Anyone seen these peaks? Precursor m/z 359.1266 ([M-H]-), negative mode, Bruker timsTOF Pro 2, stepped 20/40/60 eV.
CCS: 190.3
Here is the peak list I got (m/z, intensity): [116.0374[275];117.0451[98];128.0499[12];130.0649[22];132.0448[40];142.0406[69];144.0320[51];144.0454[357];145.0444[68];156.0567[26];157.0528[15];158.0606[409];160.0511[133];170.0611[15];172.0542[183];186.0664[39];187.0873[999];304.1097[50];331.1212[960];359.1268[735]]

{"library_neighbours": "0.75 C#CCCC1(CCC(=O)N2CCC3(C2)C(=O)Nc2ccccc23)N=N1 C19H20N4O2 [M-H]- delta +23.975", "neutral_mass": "360.1335", "candidate_formulas": "C19H16N6O2 (+1.1 ppm), C18H20N2O6 (+4.8 ppm), C13H29ClN2O3S2 (+8.5 ppm); 93 CHNOPSFCl formulas within 10 ppm", "formula": "C19H16N6O2", "fragments": "331.1212 C19H15N4O2-, 187.0873 C11H11N2O-, 158.0606 C10H8NO-, 144.0454 C9H6NO-, 132.0448 C8H6NO-", "neutral_losses": "N2 (nitrogen) to 331.1212", "name": "1'-[4-(1H-1,2,3,4-tetrazol-1-yl)benzoyl]-1,2-dihydrospiro[indole-3,3'-pyrrolidin]-2-one", "smiles": "O=C(c1ccc(-n2cnnn2)cc1)N1CCC2(C1)C(=O)Nc1ccccc12"}
